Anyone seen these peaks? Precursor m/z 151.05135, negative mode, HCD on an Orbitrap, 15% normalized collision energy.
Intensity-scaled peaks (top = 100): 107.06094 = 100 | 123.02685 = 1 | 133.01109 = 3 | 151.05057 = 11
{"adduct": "[M-H]-", "candidate_formulas": "C7H8N2O2 (+0.3 ppm)", "formula": "C7H8N2O2", "smiles": "Cc1cc(C(=O)O)c(C)nn1", "name": "3,6-dimethylpyridazine-4-carboxylic acid"}
